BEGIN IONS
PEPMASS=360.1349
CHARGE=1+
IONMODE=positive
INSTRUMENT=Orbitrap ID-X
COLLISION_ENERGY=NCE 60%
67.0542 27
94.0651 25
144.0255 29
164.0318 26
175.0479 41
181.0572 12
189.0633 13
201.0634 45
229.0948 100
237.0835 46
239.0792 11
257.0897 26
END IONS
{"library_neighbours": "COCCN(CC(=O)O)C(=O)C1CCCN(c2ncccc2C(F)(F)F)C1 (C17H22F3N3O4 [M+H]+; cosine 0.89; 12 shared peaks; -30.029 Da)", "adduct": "[M+H]+", "formula": "C16H20F3N3OS", "fragments": "237.0835 C12H11F2N2O+; 229.0948 C11H12F3N2+; 201.0634 C9H8F3N2+; 175.0479 C7H6F3N2+; 67.0542 C5H7+", "smiles": "O=C(C1CCCN(c2ncccc2C(F)(F)F)C1)N1CCSCC1"}
